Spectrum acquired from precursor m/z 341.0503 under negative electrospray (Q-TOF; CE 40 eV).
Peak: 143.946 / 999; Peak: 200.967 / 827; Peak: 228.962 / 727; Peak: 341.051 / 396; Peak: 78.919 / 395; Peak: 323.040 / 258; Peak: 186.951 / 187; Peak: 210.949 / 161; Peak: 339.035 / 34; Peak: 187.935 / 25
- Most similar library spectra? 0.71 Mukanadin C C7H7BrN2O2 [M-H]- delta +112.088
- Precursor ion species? [M-H]-
- MONOISOTOPIC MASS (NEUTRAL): 342.0579
- MolecularFormula: C14H19BrN2O3
- Precursor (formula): C14H18BrN2O3-
- Assign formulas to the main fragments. 323.040 C14H16BrN2O2-; 228.962 C7H6BrN2O2-; 200.967 C6H6BrN2O-; 143.946 C4H3BrN-; 78.919 Br-
- Identify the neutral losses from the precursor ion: H2O (water) to 323.040
- SMILES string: O=C(c1cc(Br)c[nH]1)N1CC(O)CC1C1CCCOC1
